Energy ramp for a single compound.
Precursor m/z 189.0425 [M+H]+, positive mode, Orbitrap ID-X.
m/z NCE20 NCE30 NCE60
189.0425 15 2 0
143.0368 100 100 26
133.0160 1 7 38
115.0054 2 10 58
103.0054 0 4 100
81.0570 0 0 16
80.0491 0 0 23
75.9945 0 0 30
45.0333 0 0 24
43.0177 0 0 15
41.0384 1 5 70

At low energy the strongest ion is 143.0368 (C6H8ClN2+), but at high energy 103.0054 (C3H4ClN2+) outgrows it.
1. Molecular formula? C7H9ClN2O2
2. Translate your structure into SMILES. CCC(C(=O)O)n1cc(Cl)cn1
